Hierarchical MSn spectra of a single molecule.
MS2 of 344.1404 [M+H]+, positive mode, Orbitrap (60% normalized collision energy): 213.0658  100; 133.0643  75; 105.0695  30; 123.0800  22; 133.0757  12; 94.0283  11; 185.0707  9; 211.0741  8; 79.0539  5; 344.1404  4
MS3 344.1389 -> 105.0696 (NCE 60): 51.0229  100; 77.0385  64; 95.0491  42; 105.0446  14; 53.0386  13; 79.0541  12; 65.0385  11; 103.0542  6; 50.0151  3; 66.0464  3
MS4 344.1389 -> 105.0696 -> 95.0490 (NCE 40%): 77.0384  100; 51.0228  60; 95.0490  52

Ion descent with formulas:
C21H18N3O2+ -(C13H9N3O2)-> C8H9+
{"formula": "C21H17N3O2", "smiles": "Cc1cc(C)cc(C(=O)Nc2ccc(-c3nc4ncccc4o3)cc2)c1"}
